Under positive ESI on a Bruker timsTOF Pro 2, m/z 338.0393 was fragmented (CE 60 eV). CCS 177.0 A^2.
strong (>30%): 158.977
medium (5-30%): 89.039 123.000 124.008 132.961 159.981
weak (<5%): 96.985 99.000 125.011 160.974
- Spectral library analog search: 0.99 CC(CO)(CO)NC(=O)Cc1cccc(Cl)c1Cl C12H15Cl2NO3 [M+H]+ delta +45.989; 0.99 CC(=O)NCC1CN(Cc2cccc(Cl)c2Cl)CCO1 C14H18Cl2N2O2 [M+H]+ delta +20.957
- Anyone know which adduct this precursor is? [M+H]+
- Formula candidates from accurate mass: C11H16ClN3O3S2 (-0.4 ppm), C10H13F5NO2PS (-1.3 ppm), C13H11ClF3NO4 (-2.5 ppm), C13H17Cl2NO3S (+4.2 ppm), C7H15ClF2N5O2PS (-6.1 ppm); 105 CHNOPSFCl formulas within 10 ppm
- Molecular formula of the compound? C13H17Cl2NO3S
- Exercise: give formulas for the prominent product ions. 158.977 C7H5Cl2+; 123.000 C7H4Cl+; 89.039 C7H5+
- Which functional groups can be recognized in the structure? amide, sulfone, benzene ring, aryl chloride
- Tentative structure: CCN(Cc1ccc(Cl)c(Cl)c1)C(=O)CCS(C)(=O)=O
- Which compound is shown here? N-[(3,4-dichlorophenyl)methyl]-N-ethyl-3-methanesulfonylpropanamide
